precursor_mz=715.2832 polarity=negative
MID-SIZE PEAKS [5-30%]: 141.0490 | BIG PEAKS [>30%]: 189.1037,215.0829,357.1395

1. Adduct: [2M-H]-
2. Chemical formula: C18H22N4O2S
3. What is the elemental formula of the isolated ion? C36H43N8O4S2-
4. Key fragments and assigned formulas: 215.0829 C12H11N2O2-, 189.1037 C11H13N2O-, 141.0490 C6H9N2S-
5. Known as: 1-[1-hydroxy-3-(1H-indol-3-yl)propan-2-yl]-3-(5-propyl-1,3-thiazol-2-yl)urea
6. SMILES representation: CCCc1cnc(NC(=O)NC(CO)Cc2c[nH]c3ccccc23)s1
7. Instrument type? Bruker timsTOF Pro 2
8. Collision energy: 40 eV
9. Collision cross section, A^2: 258.8
